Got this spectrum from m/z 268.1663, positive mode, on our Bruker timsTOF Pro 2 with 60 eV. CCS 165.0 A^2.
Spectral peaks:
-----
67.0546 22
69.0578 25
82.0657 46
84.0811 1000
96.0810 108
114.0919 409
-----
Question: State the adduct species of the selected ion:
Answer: [M+H]+
Question: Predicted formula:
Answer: C13H21N3O3
Question: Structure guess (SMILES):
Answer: CCCCc1nc(CN2CCCCC2C(=O)O)no1
